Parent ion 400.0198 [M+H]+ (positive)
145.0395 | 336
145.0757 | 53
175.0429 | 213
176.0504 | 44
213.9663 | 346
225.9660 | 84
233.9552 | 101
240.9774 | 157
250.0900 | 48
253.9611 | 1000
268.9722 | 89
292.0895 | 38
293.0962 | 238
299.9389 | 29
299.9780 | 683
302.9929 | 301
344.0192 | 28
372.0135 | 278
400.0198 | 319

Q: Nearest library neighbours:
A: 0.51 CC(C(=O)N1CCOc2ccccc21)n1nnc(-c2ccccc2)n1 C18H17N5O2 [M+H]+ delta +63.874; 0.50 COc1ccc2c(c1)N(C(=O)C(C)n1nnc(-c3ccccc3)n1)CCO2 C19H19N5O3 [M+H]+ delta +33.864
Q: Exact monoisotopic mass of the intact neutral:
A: 399.0131
Q: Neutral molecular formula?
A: C17H11BrFN5O
Q: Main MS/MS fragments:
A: 145.0395 C8H5N2O+
Q: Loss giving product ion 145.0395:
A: C9H7BrFN3
Q: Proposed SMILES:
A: Cc1c(-c2nc(-c3ccccc3)no2)nnn1-c1ccc(Br)cc1F
Q: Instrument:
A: Orbitrap ID-X
Q: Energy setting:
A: NCE 15
